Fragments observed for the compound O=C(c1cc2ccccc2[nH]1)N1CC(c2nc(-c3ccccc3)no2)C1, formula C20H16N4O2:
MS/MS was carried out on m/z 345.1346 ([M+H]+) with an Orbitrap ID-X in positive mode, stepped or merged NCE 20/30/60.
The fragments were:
55.0176 3 C3H3O+
89.0381 5
116.0490 8 C8H6N+
131.0599 11 C8H7N2+
144.0439 100 C9H6NO+
145.0644 3
155.0599 4 C10H7N2+
173.0708 2 C10H9N2O+
345.1332 7 C20H17N4O2+
